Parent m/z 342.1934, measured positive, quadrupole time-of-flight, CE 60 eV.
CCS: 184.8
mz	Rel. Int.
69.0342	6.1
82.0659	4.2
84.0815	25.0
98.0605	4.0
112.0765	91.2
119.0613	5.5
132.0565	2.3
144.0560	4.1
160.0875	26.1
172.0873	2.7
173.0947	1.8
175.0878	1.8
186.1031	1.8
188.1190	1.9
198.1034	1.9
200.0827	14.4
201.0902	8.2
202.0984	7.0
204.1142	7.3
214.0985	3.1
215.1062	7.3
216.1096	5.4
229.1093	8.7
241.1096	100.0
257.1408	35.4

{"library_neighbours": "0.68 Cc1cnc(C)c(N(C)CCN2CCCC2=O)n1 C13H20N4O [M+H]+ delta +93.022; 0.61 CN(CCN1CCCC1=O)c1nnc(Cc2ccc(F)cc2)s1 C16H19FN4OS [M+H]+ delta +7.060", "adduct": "[M+H]+", "formula": "C18H23N5O2", "fragments": "257.1408 C14H17N4O+, 241.1096 C13H13N4O+, 112.0765 C6H10NO+", "smiles": "Cc1nc(-c2ccc(N(C)CCN3CCCC3=O)nc2)[nH]c(=O)c1C"}
